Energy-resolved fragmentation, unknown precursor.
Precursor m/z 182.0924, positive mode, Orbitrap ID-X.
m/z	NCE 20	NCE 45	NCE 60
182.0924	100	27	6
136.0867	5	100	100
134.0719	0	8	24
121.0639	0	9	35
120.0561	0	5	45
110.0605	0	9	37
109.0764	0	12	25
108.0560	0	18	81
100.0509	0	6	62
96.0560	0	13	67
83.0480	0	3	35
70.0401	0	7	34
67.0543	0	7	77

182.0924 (C8H12N3O2+) rules the low-energy spectrum, and 136.0867 (C7H10N3+) rules the high-energy one.
1. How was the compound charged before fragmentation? [M+H]+
2. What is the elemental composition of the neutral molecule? C8H11N3O2
3. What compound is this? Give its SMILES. O=C(O)C1CCc2nncn2CC1
